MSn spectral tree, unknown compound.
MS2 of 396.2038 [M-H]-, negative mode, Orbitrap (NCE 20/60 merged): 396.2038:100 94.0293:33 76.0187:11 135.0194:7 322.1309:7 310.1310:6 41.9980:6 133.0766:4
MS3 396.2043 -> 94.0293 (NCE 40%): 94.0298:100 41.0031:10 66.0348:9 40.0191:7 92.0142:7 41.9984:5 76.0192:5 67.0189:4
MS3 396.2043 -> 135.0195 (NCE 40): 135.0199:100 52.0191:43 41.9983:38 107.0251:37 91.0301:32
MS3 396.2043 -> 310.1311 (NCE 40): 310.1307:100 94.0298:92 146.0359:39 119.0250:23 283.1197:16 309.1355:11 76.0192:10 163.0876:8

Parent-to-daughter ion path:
C21H26N5O3- -(C5H10O)-> C16H16N5O2-
Formula: C21H27N5O3
Smiles: CC1CN(c2ccc(NC(=O)c3ccc(N4CCOCC4)nc3)cn2)CC(C)O1
